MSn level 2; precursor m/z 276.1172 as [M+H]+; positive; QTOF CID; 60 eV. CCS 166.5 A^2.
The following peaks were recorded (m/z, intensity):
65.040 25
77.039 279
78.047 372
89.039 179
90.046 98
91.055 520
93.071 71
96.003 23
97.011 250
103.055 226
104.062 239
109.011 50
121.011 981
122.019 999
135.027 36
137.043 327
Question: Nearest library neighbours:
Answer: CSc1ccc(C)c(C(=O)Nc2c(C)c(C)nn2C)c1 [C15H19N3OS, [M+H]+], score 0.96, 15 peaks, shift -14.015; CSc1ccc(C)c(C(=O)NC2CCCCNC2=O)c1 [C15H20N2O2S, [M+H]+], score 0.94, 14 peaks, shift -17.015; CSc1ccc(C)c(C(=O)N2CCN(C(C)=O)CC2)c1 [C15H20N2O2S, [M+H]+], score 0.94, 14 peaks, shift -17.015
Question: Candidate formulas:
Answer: C11H18FN3O2S (-1.6 ppm), C14H17N3OS (+2.5 ppm), C6H13F4N7O (-6.7 ppm); 26 CHNOPSFCl formulas within 10 ppm
Question: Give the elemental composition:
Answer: C14H17N3OS
Question: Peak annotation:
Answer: 137.043 C8H9S+, 122.019 C7H6S+, 121.011 C7H5S+, 91.055 C7H7+, 77.039 C6H5+
Question: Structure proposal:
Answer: CSc1ccc(C)c(C(=O)Nc2[nH]nc(C)c2C)c1
